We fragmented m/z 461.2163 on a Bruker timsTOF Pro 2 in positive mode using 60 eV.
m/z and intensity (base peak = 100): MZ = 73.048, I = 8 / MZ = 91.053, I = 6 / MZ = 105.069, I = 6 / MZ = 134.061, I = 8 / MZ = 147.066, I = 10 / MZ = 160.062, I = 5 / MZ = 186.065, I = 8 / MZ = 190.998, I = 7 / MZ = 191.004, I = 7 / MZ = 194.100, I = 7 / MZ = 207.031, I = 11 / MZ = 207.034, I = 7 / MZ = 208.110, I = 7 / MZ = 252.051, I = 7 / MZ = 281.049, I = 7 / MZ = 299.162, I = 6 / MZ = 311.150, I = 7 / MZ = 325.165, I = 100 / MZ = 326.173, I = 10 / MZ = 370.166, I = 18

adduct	[M+Na]+
formula	C24H30N4O4
smiles	CC1CCCC(C)N1C(=O)Cn1nc2c(cc1=O)CN(C(=O)OCc1ccccc1)CC2
